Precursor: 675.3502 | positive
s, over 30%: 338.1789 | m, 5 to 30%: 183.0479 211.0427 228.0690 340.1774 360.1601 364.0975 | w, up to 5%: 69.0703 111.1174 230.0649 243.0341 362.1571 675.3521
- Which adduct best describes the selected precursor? [2M+H]+
- Determine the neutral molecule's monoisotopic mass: 337.1712
- Best-fit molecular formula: C18H27NO3S
- Can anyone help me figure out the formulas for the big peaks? 338.1789 C18H28NO3S+, 228.0690 C10H14NO3S+, 211.0427 C10H11O3S+, 183.0479 C9H11O2S+, 111.1174 C8H15+
- 2D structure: CC1CC(C)CC(NC(=O)Cc2cccc(S(=O)(=O)CC)c2)C1
- Instrument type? Bruker timsTOF Pro 2
- Energy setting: 20/40/60 eV combined
- CCS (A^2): 259.3
